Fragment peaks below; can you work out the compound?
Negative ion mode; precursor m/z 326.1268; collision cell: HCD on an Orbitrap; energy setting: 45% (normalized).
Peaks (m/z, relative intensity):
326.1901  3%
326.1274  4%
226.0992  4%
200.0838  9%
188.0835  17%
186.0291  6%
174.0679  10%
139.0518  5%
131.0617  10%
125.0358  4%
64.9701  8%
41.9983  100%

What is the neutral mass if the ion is [M-H]-? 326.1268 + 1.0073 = 327.1341 Da.
My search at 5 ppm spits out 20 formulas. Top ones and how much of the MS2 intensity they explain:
C13H18FN5O4 -0.6 ppm, 90%
C8H19ClFN9O2 +2.0 ppm, 86%
C14H22N3O4P -2.2 ppm, 90%
C16H17N5O3 +2.9 ppm, 92%
On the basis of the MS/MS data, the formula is C16H17N5O3 (+2.9 ppm; 11 rings and double bonds).
Explaining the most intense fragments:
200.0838 C11H10N3O-, loss of C5H6N2O2
188.0835 C10H10N3O-, loss of C6H6N2O2
174.0679 C9H8N3O-, loss of C7H8N2O2
131.0617 C8H7N2-, loss of C8H9N3O3
41.9983 CNO-, loss of C15H16N4O2; cyanate
Substructure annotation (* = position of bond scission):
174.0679 *N(*)C(=O)c1ccc2c(c1)ncn2C
131.0617 *c1ccc2c(c1)ncn2C
The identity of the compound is CN1C(=O)NC2(CCN(C(=O)c3ccc4c(c3)ncn4C)C2)C1=O, formula C16H17N5O3.
Stereochemistry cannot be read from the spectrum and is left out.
